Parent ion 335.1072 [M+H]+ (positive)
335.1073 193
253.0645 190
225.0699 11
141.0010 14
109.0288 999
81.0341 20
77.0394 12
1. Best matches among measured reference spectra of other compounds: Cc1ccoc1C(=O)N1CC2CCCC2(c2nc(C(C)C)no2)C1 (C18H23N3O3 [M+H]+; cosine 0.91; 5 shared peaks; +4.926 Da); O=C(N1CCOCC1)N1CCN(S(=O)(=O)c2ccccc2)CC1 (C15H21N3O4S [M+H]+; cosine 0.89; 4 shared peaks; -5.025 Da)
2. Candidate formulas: C10H24Cl2N4O2S (+0.7 ppm), C13H16F6O3 (-1.3 ppm), C16H18N2O4S (+3.6 ppm), C15H21Cl2FN2O (-4.7 ppm), C11H18F4N2O3S (+7.5 ppm); 89 CHNOPSFCl formulas within 10 ppm
3. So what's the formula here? C16H18N2O4S
4. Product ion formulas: 253.0645 C11H13N2O3S+; 109.0288 C6H5O2+
5. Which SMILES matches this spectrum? O=S(=O)(c1ccccc1)N1CCN(C(=O)c2occc2C)CC1
6. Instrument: Bruker timsTOF Pro 2
7. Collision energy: 20/40/60 eV combined
8. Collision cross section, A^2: 171.0
